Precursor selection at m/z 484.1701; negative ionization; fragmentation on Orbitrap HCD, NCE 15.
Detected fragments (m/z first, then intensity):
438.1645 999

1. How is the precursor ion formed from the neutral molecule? [M+HCOO]-
2. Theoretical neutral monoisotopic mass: 439.1719
3. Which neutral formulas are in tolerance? C21H24F3N3O4 (0.0 ppm), C22H28F2NO4P (-1.1 ppm), C16H33ClF3N3OS2 (+3.0 ppm); 93 CHNOPSFCl formulas within 5 ppm
4. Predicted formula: C21H24F3N3O4
5. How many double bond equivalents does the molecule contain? 10
6. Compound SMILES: COc1cn(CC(=O)Nc2ccc(OC(F)(F)F)cc2)c(CN2CCCCC2)cc1=O
